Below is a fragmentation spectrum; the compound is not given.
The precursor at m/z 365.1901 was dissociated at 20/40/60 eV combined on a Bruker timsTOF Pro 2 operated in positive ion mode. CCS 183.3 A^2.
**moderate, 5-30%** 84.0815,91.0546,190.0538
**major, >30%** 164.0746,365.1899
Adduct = [M+H]+
Formula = C19H28N2O3S
Smiles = CS(=O)(=O)CC1CCN(C(=O)NC2CCC(Cc3ccccc3)C2)C1
Name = N-(3-benzylcyclopentyl)-3-(methanesulfonylmethyl)pyrrolidine-1-carboxamide
